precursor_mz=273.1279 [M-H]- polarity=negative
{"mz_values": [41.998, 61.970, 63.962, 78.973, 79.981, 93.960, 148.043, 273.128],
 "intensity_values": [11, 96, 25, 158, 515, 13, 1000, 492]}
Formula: C12H22N2O3S
Smiles: O=C(NCC1CCCC1)NS(=O)(=O)C1CCCC1
Instrument: Orbitrap ID-X
Collision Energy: NCE 20/30/60 merged
